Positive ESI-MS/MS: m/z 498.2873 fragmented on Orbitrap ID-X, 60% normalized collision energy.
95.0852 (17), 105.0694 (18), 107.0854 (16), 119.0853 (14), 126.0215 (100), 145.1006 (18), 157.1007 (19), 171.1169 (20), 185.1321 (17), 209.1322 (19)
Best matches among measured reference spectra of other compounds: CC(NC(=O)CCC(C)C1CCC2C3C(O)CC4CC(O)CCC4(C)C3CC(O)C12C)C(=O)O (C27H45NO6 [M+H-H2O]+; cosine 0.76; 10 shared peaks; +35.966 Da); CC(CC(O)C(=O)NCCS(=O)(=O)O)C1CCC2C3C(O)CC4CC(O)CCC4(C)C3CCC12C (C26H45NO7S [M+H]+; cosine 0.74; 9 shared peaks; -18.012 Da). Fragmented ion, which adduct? [M+H-H2O]+. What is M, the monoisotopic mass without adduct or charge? 515.2917. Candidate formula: C26H45NO7S. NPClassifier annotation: Terpenoids > Steroids > Cholane steroids. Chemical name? Taurocholic acid. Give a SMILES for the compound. CC(CCC(=O)NCCS(=O)(=O)O)C1CCC2C3C(O)CC4CC(O)CCC4(C)C3CC(O)C12C. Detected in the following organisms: Homo sapiens.
